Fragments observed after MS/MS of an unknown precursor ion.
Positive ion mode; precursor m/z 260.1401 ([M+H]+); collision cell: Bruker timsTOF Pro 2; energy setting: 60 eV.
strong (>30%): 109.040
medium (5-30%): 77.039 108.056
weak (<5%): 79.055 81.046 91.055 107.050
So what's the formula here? C14H17N3O2. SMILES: Cc1cc(C(=O)NC(C)COc2ccccc2)[nH]n1.
